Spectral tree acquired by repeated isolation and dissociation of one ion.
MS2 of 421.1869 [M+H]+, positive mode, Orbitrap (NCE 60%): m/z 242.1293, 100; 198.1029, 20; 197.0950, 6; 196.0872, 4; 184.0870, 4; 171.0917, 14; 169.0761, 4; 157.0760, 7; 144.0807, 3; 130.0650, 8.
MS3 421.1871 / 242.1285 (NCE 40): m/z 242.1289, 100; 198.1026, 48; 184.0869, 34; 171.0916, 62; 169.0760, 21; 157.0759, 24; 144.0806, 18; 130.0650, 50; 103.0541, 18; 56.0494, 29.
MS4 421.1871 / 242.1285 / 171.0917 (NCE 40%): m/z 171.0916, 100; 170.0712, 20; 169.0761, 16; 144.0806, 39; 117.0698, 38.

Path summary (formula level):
C23H25N4O4+, minus C9H9NO3 gives C14H16N3O+
Formula	C23H24N4O4
Smiles	O=C(Cn1cc(-c2ccccc2)c(N2CCOCC2)n1)Nc1ccc2c(c1)OCCO2
